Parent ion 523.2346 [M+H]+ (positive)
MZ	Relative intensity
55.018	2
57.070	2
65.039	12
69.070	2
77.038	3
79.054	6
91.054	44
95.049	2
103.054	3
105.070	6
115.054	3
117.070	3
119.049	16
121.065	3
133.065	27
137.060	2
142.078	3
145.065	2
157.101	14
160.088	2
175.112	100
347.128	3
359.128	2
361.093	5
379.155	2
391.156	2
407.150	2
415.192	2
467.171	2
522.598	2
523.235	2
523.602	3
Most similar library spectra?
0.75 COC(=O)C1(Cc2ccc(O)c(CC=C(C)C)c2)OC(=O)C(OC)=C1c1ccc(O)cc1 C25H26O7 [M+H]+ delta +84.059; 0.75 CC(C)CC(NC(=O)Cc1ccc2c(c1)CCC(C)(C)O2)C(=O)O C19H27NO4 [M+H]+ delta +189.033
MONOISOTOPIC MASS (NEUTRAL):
522.2254
Deduce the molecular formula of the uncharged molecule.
C30H34O8
Substructure-indicative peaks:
91.054 = benzyl/tropylium, 77.038 = phenyl
What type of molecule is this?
Benzenoids > Phenols > Benzenediols
Substructures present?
ester; lactone; phenol; methoxy; benzene ring; prenyl
Please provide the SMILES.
COC(=O)C1(Cc2ccc(O)c(CC=C(C)C)c2)OC(=O)C(OC)=C1c1cc(O)c(O)c(CC=C(C)C)c1
MS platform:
Orbitrap ID-X, MSn scans merged into one pseudo-MS2
Energy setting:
stepped or merged NCE 20/30/40/60
